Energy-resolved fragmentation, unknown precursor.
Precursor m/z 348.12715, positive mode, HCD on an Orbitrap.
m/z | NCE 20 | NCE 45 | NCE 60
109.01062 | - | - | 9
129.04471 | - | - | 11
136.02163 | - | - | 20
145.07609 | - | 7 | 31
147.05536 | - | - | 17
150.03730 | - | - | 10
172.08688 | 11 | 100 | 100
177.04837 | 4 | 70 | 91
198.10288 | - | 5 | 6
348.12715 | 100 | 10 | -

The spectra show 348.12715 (C19H18N5S+) as the strongest signal at low energy, with 172.08688 (C10H10N3+) taking its place at high energy.
{"adduct": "[M+H]+", "fragments": "177.04837 C9H9N2S+; 172.08688 C10H10N3+; 136.02163 C7H6NS+; 129.04471 C8H5N2+", "formula": "C19H17N5S", "smiles": "c1ccc2nc(N3CCN(c4nsc5ccccc45)CC3)cnc2c1"}
